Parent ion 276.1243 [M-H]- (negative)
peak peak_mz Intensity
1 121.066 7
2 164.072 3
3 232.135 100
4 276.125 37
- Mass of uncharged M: 277.1314
- Formula: C15H19NO4
- How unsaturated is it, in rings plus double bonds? 7
- Report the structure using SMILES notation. COCc1ccc(C(=O)N2CCCC(C(=O)O)C2)cc1
- Compound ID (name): 1-[4-(methoxymethyl)benzoyl]piperidine-3-carboxylic acid
- MS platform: Bruker timsTOF Pro 2
- Energy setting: stepped 20/40/60 eV
- Collision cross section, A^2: 172.2
